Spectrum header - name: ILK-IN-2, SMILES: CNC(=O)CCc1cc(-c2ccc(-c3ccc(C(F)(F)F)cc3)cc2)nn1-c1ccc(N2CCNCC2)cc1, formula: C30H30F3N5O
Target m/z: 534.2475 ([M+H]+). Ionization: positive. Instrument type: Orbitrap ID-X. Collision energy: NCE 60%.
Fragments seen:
strong (>30%): 135.0914 158.0837 159.0916 169.0760 171.0917 213.1026 214.0977 214.1343 215.1295 229.1450 247.0732 257.1400
medium (5-30%): 157.0758 178.0780 185.0711 185.1075
